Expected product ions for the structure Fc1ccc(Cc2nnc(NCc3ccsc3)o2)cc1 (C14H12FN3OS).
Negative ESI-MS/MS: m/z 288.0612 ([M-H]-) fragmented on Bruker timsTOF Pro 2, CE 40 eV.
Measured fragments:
82.005 8 C2N3O-
82.996 22 C4H3S-
107.992 9
135.025 16
137.018 100
152.027 4
191.049 3
